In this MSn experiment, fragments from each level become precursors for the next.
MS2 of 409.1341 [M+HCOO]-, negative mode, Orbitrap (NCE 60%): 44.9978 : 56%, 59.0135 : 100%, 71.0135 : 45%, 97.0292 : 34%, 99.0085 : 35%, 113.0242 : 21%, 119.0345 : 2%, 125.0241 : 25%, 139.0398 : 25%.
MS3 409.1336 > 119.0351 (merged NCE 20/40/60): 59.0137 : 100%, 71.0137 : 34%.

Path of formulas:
C16H25O12- -(C12H18O8)-> C4H7O4-
{"formula": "C15H24O10", "np_class": "Terpenoids / Monoterpenoids / Iridoids monoterpenoids", "smiles": "CC1(O)CC(O)C2(O)C=COC(OC3OC(CO)C(O)C(O)C3O)C12", "name": "Harpagide", "reported_from": "Scrophularia ningpoensis, Harpagophytum procumbens, among others"}
